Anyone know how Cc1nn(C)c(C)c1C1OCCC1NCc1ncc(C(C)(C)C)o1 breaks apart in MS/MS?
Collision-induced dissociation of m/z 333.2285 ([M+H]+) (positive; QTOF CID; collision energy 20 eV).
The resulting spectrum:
123.092	0.07 "C7H11N2+"
138.092	0.11 "C8H12NO+"
151.087	0.08 "C8H11N2O+"
165.126	0.06
177.126	0.11
179.119	0.34 "C10H15N2O+"
223.145	0.40 "C12H19N2O2+"
248.176	0.06
260.176	0.05
303.218	0.83 "C17H27N4O+"
315.218	1.00 "C18H27N4O+"
333.229	0.35 "C18H29N4O2+"
